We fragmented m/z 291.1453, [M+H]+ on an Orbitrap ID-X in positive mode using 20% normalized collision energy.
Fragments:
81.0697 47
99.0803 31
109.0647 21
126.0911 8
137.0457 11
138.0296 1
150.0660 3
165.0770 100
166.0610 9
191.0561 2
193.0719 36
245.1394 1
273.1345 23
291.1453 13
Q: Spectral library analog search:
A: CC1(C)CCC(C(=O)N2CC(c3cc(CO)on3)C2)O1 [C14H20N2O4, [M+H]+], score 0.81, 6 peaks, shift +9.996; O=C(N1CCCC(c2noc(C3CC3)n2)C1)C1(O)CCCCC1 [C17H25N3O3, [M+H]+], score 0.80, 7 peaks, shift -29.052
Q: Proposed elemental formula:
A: C14H18N4O3
Q: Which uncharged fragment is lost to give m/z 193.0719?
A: C6H10O
Q: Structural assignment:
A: c1nc(OCC)cnc1-c1noc(C2(O)CCCCC2)n1
